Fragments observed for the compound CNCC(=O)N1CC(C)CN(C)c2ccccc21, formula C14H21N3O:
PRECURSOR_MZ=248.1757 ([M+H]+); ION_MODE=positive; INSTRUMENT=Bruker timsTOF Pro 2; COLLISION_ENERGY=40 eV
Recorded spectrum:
{(162.116 100) C10H14N2+ | (135.092 91) C8H11N2+ | (119.061 72) C7H7N2+ | (120.068 53) C7H8N2+ | (177.139 38) C11H17N2+ | (133.077 7) C8H9N2+ | (106.066 5) C7H8N+ | (118.065 4) C8H8N+ | (147.093 4) C9H11N2+ | (130.066 4) C9H8N+ | (122.084 4) C7H10N2+ | (108.082 3) C7H10N+ | (94.066 3) C6H8N+ | (93.058 3) C6H7N+ | (175.123 2) C11H15N2+}
CCS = 160.2
